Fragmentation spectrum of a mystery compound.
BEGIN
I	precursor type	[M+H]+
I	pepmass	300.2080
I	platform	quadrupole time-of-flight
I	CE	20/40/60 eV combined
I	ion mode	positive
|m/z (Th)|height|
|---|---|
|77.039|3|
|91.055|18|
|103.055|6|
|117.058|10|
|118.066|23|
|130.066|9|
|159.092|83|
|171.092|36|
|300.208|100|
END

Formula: C18H25N3O
Smiles: Cc1ncc(CNC2CCCC2(C)CO)n1-c1ccccc1
